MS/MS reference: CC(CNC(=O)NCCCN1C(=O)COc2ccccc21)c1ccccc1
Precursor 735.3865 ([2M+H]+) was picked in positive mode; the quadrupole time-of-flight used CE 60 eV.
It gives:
strong (>30%): 190.0869 [C11H12NO2+]
medium (5-30%): 91.0541 [C7H7+] 119.0859 [C9H11+] 136.1128 [C9H14N+] 162.0558 [C9H8NO2+] 205.0974 [C11H13N2O2+] 207.1131 [C11H15N2O2+] 233.0928 [C12H13N2O3+]
